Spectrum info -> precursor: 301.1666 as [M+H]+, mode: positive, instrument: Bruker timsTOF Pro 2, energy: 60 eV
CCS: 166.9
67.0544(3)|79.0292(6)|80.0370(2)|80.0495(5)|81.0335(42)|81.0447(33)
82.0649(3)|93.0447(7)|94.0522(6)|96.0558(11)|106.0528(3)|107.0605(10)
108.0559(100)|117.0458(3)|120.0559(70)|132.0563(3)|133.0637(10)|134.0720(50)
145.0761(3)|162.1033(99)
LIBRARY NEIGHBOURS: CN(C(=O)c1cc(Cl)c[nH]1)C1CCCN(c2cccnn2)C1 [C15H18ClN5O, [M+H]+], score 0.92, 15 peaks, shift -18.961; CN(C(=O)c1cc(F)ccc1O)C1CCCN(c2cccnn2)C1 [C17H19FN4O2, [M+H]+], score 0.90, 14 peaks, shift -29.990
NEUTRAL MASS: 300.1586
CANDIDATE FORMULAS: C10H26Cl2N6 (-0.9 ppm), C16H20N4O2 (+2.3 ppm), C9H17FN10O (+7.5 ppm); 25 CHNOPSFCl formulas within 10 ppm
FORMULA: C16H20N4O2
RDBE: 9
NAME: 3-(furan-2-yl)-N-{[1-(pyridazin-3-yl)pyrrolidin-2-yl]methyl}propanamide
SMILES: c1coc(CCC(=O)NCC2CCCN2c2cccnn2)c1
